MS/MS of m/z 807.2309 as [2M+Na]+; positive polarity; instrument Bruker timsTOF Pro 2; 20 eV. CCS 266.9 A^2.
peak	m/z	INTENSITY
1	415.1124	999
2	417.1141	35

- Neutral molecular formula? C19H24N2O3S2
- Formula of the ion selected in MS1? C38H48N4NaO6S4+
- Count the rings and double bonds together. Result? 9
